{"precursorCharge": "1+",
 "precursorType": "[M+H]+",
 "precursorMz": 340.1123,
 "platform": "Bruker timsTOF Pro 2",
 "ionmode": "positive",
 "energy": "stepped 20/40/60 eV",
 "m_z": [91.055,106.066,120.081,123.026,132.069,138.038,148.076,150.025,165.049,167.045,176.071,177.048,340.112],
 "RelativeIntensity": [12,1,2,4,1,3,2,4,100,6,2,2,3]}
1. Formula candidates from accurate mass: C9H18ClN7O5 (-2.3 ppm), C18H17N3O2S (+2.6 ppm), C11H18FN3O8 (-8.2 ppm), C10H16ClF2N7O2 (+8.3 ppm); 75 CHNOPSFCl formulas within 10 ppm
2. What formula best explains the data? C18H17N3O2S
3. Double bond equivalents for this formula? 12
4. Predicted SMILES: Cc1cccc2sc(NC(=O)CNC(=O)Cc3ccccc3)nc12
5. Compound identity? N-{[(4-methyl-1,3-benzothiazol-2-yl)carbamoyl]methyl}-2-phenylacetamide
